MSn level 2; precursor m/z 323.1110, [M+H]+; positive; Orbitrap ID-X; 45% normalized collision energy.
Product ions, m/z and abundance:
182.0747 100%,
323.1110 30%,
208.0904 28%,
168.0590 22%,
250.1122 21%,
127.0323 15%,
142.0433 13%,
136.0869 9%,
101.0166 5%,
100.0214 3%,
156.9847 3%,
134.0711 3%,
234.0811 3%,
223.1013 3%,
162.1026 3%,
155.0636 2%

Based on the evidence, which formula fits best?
C13H18N6S2
Connectivity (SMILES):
c1(C)cc(N2CCN(c3nc(C)ns3)CC2)nc(SC)n1
